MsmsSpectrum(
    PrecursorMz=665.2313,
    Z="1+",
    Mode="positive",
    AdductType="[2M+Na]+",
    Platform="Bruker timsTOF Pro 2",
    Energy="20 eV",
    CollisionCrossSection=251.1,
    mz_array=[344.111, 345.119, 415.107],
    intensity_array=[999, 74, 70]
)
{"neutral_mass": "321.1212", "formula": "C16H19NO6", "fragments": "344.111 C16H19NNaO6+", "rdbe": "8"}
